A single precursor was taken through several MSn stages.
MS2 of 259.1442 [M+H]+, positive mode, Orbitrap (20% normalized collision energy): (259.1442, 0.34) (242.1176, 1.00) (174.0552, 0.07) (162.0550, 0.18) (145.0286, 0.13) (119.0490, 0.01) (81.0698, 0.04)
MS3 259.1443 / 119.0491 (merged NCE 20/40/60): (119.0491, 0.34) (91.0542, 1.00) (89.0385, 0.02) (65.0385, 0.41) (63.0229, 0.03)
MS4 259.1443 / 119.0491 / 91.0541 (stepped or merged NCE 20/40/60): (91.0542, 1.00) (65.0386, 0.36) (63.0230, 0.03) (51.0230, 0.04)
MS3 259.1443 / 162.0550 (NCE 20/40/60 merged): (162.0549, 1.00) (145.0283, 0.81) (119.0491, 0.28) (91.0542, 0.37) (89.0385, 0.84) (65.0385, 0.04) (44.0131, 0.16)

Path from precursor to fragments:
C15H19N2O2+, minus C7H12N2O gives C8H7O+, minus CO gives C7H7+
C15H19N2O2+, minus C6H11N gives C9H8NO2+
- Give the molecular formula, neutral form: C15H18N2O2
- What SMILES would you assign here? NCC1CCCC1NC(=O)c1cc2ccccc2o1
